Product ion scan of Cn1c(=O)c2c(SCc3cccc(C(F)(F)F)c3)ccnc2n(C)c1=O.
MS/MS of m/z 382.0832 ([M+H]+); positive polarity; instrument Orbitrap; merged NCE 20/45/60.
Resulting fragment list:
74.096 10
111.013 6
139.032 12
159.041 7 C8H6F3+
223.041 100
382.083 99 C17H15F3N3O2S+
